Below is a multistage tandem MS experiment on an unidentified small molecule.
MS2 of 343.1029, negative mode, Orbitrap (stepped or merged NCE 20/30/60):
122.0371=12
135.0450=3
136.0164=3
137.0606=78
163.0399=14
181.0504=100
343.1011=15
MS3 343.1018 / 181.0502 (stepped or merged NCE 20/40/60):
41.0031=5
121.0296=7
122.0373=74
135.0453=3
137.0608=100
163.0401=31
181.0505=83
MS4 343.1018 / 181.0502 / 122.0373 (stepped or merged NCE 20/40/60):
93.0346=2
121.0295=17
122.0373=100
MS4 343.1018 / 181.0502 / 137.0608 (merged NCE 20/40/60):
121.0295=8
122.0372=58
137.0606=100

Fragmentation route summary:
C15H19O9-, minus C6H10O5 gives C9H9O4-, minus C2H3O2 gives C7H6O2-
C15H19O9-, minus C6H10O5 gives C9H9O4-, minus CO2 gives C8H9O2-
Precursor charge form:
[M-H]-
Top-ranked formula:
C15H20O9
What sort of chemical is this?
Organic oxygen compounds > Organooxygen compounds > Carbohydrates and carbohydrate conjugates
Putative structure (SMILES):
O=C(O)CCc1cccc(O)c1OC1OC(CO)C(O)C(O)C1O
